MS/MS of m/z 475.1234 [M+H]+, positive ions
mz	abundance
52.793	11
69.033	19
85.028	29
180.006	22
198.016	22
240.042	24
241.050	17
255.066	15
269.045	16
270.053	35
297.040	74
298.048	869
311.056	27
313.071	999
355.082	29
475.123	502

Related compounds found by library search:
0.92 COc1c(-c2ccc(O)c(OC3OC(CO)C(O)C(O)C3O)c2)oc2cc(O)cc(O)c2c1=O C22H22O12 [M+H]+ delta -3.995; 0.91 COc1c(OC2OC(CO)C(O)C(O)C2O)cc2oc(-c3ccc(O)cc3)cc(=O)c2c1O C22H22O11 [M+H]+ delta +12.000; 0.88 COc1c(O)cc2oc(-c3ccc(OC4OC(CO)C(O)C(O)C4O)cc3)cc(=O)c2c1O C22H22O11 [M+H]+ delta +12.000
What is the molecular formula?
C23H22O11
Give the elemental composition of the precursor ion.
C23H23O11+
How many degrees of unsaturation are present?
13
Assign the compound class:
Isoflavonoid O-glycosides
Which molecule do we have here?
5-Methoxy-4'-(beta-D-glucopyranosyloxy)-6,7-(methylenedioxy)isoflavone
What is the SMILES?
COc1c2c(cc3occ(-c4ccc(OC5OC(CO)C(O)C(O)C5O)cc4)c(=O)c13)OCO2
Which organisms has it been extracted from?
Iris pseudopumila
Instrument:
Orbitrap ID-X
Collision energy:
stepped or merged NCE 20/45/60
